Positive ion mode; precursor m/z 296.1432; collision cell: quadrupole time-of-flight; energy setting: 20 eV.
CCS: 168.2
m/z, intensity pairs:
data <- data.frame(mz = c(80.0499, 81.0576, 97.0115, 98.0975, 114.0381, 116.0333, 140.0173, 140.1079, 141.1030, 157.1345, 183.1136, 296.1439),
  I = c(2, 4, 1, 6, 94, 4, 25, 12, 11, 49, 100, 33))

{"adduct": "[M+H]+", "precursor_ion": "C14H22N3O2S+", "formula": "C14H21N3O2S", "smiles": "CC(=O)N1CCC(CNC(=O)Nc2ccc(C)s2)CC1"}
